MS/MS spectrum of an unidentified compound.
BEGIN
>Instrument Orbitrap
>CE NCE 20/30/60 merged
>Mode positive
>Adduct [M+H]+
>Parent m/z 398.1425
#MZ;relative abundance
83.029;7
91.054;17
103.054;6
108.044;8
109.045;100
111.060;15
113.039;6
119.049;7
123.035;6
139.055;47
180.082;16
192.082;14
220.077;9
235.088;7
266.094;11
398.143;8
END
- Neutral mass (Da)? 397.1350
- What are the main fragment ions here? 139.055 C8H8FO+; 119.049 C8H7O+; 113.039 C6H6FO+; 111.060 C7H8F+; 109.045 C7H6F+; 103.054 C8H7+; 91.054 C7H7+; 83.029 C5H4F+
- Give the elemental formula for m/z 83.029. C5H4F+
- Anyone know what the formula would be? C20H17F2N5O2
- How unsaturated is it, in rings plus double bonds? 14
- 2D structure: Cc1c(-c2nc(Cc3cccc(F)c3)no2)nnn1CCOc1ccc(F)cc1
